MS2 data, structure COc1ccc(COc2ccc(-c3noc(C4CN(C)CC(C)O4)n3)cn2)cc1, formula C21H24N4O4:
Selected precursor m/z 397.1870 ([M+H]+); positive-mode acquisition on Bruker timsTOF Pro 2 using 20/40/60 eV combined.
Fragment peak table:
# large [> 30 %]
121.0657 [C8H9O+] / 397.1882 [C21H25N4O4+] / 114.0922 [C6H12NO+]
# medium [5–30 %]
86.0973 [C5H12N+]
# small [≤ 5 %]
140.0712 / 91.0545 [C7H7+]
